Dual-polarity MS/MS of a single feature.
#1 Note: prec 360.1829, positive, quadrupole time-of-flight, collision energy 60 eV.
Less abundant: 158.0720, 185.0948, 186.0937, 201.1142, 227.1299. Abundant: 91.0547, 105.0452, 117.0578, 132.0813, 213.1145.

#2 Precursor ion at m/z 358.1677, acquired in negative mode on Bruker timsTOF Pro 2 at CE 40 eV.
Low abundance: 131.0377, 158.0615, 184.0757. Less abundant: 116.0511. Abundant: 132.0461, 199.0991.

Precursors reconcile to 359.1756 from 360.1829 as [M+H]+; 359.1750 from 358.1677 as [M-H]-.
What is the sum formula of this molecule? C21H21N5O
Identify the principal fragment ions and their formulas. from the [M-H]- precursor, 199.0991 C11H11N4-, 158.0615 C10H8NO-, 132.0461 C8H6NO-, 116.0511 C8H6N-
Write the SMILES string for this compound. CCc1cc(NCCN2C(=O)Cc3ccccc32)nc(-c2ccncc2)n1
